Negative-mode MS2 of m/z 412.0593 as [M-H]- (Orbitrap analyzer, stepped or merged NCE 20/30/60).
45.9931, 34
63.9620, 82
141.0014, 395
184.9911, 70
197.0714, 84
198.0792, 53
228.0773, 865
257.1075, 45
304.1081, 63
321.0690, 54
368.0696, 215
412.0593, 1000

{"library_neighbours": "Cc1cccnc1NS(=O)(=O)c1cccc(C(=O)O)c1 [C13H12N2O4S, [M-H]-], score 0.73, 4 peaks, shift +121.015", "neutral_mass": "413.0682", "formula": "C19H15N3O6S", "precursor_ion": "C19H14N3O6S-", "fragments": "368.0696 C18H14N3O4S-; 228.0773 C12H10N3O2-; 141.0014 C6H5O2S-", "neutral_losses": "CO2 (carbon dioxide) to 368.0696", "smiles": "Cc1cc([N+](=O)[O-])c(NS(=O)(=O)c2cccc(C(=O)O)c2)cc1-c1cccnc1", "name": "Alofanib"}
